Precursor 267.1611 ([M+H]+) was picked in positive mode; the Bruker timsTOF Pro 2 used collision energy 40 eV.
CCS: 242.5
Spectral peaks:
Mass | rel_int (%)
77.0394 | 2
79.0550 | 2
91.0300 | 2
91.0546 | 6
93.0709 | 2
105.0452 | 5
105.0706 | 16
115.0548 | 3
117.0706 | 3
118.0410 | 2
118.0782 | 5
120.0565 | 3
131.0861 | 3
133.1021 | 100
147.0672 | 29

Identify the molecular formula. C16H18N4. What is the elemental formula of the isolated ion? C16H19N4+. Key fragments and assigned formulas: 147.0672 C7H7N4+; 133.1021 C10H13+; 105.0706 C8H9+. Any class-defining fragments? 91.0546 = benzyl/tropylium. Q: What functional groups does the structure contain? nitrile, benzene ring, pyrimidine. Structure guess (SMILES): Cc1cc(C)c(CNc2nc(C)cc(C#N)n2)c(C)c1.
